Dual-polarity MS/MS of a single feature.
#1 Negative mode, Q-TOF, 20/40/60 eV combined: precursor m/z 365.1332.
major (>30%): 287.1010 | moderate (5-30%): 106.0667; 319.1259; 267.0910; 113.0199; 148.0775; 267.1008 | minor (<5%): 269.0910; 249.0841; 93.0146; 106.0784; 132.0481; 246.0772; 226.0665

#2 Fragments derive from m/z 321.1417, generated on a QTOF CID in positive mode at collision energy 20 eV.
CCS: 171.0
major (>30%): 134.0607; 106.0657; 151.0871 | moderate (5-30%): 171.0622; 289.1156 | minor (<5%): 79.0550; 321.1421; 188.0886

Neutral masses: 320.1350 from 365.1332 as [M+HCOO]-, 320.1344 from 321.1417 as [M+H]+.
Question: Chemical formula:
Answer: C17H18F2N2O2
Question: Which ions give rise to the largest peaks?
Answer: from the [M+H]+ precursor, 289.1156 C16H15F2N2O+, 171.0622 C9H9F2O+, 151.0871 C8H11N2O+
Question: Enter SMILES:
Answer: COCC(NC(=O)c1[nH]ccc1C1CC1)c1ccc(F)c(F)c1
